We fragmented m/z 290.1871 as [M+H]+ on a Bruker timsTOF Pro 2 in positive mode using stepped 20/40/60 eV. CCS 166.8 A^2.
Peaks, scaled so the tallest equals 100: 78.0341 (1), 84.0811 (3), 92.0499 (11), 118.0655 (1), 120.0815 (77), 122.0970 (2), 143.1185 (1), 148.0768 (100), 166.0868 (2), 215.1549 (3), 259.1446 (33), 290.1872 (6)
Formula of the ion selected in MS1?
C16H24N3O2+
Write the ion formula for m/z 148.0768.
C9H10NO+
Which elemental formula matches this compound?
C16H23N3O2
Anyone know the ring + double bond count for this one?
7
Resolved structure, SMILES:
CNC(=O)C1CCCCN1C(=O)CCCc1ccccn1
